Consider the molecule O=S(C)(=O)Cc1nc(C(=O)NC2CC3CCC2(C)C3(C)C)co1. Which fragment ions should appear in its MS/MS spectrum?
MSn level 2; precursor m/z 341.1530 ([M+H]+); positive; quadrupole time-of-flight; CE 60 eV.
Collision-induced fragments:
{"peakList": [[67.055,55,"C5H7+"],[77.039,59],[79.055,323,"C6H7+"],[81.022,31,"C4H3NO+"],[81.071,999,"C6H9+"],[93.071,44,"C7H9+"],[95.086,285,"C7H11+"],[109.016,265,"C5H3NO2+"],[109.102,20,"C8H13+"],[188.002,49,"C6H6NO4S+"]]}
Ion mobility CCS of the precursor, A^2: 184.9
